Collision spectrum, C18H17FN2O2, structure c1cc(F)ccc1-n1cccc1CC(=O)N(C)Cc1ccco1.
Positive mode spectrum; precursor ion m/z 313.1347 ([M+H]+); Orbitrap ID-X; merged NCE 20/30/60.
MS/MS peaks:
intense, over 30% | 81.0333 [C5H5O+], 245.1082 [C14H14FN2O+]
moderate, 5 to 30% | 214.0663 [C13H9FNO+], 188.0869, 53.0384 [C4H5+], 174.0713 [C11H9FN+], 44.0495 [C2H6N+], 254.0973
faint, up to 5% | 202.0662 [C12H9FNO+], 313.1347 [C18H18FN2O2+]
